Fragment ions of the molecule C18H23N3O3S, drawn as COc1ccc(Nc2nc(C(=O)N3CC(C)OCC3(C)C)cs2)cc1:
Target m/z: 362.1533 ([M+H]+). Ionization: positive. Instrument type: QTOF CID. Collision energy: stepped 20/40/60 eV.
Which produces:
107.050	22	C7H7O+
120.045	46	C7H6NO+
134.061	96
150.002	97	C7H4NOS+
164.018	91	C8H6NOS+
165.025	266	C8H7NOS+
174.026	24	C9H6N2S+
190.021	75	C9H6N2OS+
205.044	290	C10H9N2OS+
232.055	20	C11H10N3OS+
233.039	522	C11H9N2O2S+
251.049	51
290.097	999	C14H16N3O2S+
362.154	117	C18H24N3O3S+
CCS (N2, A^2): 192.2
